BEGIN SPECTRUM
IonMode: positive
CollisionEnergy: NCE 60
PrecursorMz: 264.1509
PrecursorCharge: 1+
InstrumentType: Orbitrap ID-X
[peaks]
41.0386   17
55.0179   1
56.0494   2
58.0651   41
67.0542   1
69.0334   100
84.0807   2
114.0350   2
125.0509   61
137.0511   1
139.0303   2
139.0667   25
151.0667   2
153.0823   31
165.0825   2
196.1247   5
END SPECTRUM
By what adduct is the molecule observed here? [M+H]+. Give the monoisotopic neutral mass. 263.1434. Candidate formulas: C14H18FN3O (+0.9 ppm), C16H22ClN (-1.7 ppm), C11H19F2N3O2 (-3.5 ppm). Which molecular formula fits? C14H18FN3O. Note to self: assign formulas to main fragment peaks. 153.0823 C8H10FN2+, 139.0667 C7H8FN2+, 125.0509 C6H6FN2+, 69.0334 C4H5O+, 58.0651 C3H8N+. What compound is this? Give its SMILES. O=C(C1CC1)N1CCCN(c2cccc(F)n2)CC1.
